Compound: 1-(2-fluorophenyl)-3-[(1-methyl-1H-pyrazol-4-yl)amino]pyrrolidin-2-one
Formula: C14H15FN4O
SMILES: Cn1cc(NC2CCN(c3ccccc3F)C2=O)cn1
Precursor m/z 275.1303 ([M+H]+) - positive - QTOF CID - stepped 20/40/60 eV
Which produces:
  [77.040, 6]
  [83.062, 17]
  [95.062, 13]
  [97.064, 12]
  [109.077, 7]
  [122.041, 11]
  [124.057, 46]
  [124.088, 93]
  [136.088, 8]
  [176.051, 8]
  [178.067, 11]
  [206.109, 6]
  [244.089, 8]
  [257.121, 8]
  [258.104, 6]
  [275.131, 100]
